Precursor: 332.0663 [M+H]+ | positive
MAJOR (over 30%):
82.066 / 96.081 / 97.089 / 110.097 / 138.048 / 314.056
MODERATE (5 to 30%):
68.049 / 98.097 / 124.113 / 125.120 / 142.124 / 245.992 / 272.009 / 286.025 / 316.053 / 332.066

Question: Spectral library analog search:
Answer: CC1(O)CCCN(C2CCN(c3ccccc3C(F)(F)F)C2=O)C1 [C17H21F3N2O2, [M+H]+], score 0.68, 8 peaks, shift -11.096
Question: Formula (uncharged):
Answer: C14H19BrFNO2
Question: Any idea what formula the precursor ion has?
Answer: C14H20BrFNO2+
Question: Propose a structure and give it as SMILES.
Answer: CC1CN(CCOc2cc(F)cc(Br)c2)CCC1O
Question: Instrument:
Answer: Bruker timsTOF Pro 2
Question: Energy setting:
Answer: 40 eV
Question: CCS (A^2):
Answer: 170.4
